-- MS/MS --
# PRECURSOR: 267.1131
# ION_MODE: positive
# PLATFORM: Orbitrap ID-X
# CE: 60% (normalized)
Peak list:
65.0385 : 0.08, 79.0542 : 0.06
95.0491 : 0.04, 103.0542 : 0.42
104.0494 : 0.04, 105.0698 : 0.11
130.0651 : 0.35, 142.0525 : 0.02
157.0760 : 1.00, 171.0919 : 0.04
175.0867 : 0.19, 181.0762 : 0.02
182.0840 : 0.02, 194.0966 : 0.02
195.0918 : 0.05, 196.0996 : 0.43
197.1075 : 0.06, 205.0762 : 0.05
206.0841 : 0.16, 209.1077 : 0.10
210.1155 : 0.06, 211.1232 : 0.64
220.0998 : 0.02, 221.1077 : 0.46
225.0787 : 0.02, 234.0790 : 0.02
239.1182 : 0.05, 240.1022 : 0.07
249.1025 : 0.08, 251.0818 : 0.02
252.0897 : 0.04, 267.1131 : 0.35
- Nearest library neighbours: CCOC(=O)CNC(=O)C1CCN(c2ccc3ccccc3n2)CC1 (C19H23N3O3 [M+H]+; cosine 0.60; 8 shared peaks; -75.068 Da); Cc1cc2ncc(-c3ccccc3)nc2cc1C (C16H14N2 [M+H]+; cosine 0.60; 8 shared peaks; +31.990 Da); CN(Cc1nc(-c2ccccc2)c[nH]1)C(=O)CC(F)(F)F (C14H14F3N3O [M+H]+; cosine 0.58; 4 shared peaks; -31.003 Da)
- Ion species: [M+H]+
- Neutral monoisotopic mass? 266.1055
- Possible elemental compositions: C16H14N2O2 (+1.1 ppm), C13H15FN2O3 (-3.2 ppm), C8H18N4O4S (+3.6 ppm); 11 CHNOPSFCl formulas within 5 ppm
- Formula: C16H14N2O2
- Which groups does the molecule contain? phenol, benzene ring
- Any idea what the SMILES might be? Cc1cc2ncc(-c3ccc(O)c(O)c3)nc2cc1C
- Best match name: Tyrphostin AG1433
